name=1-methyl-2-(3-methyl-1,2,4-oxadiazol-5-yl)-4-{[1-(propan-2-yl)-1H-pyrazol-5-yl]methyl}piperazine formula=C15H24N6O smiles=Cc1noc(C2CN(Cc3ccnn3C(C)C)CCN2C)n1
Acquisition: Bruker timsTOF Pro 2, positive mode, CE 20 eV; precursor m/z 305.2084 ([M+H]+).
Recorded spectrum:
Strong	123.0924; 221.1772
Medium	81.0454; 98.0846
Weak	179.1298; 305.2088
CCS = 171.3
